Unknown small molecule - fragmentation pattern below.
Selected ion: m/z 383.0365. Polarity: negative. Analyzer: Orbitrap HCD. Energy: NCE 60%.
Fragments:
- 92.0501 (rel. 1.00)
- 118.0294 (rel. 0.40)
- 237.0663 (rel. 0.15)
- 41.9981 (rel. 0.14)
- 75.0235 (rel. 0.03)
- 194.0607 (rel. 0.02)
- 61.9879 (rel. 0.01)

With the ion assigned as [M-H]-, the free molecule has mass 383.0365 + 1.0073 = 384.0438.
Elemental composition C20H14Cl2N2O2 (+1.4 ppm, RDBE 14), picked from 108 formulas within 5 ppm.
Breaking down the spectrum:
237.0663 C14H9N2O2-, loss of C6H4Cl2
118.0294 C7H4NO-, loss of C13H9Cl2NO
92.0501 C6H6N-, loss of C14H7Cl2NO2
41.9981 CNO-, loss of C19H13Cl2NO; cyanate
Candidate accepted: Clc1ccc(C(=O)Nc2ccc(C(=O)Nc3ccccc3)cc2)c(Cl)c1, C20H14Cl2N2O2.
